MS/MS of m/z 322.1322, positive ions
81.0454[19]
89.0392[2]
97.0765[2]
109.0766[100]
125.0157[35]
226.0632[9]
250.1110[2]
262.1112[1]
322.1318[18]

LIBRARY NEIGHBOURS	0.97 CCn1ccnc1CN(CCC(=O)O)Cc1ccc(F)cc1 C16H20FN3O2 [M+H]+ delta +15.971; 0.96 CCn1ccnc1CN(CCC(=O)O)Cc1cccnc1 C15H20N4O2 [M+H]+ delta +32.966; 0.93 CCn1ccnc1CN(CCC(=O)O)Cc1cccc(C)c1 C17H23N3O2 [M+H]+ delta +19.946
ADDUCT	[M+H]+
FORMULA	C16H20ClN3O2
GROUPS	carboxylic acid, tertiary amine, benzene ring, imidazole, aryl chloride
SMILES	OC(=O)CCN(Cc1ccccc1Cl)Cc1nccn1CC
INSTRUMENT	Bruker timsTOF Pro 2
COLLISION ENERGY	stepped 20/40/60 eV
CCS	167.2
